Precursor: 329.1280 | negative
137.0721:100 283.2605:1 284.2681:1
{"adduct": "[M-H]-", "formula": "C13H22N4O4S", "fragments": "137.0721 C7H9N2O-", "smiles": "Cc1n[nH]c(C)c1C1COCCN1C(=O)CN(C)S(C)(=O)=O", "name": "N-{2-[3-(3,5-dimethyl-1H-pyrazol-4-yl)morpholin-4-yl]-2-oxoethyl}-N-methylmethanesulfonamide", "instrument": "Bruker timsTOF Pro 2", "collision_energy": "20 eV", "ccs": "180.5"}
